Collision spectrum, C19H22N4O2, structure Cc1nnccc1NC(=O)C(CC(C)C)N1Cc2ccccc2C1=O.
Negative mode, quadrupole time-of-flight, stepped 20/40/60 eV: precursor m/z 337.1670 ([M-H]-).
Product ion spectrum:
strong (>30%): 108.057 [C5H6N3-] 223.075 337.167 [C19H21N4O2-]
medium (5-30%): 132.046 [C8H6NO-]
weak (<5%): 200.107 [C13H14NO-]
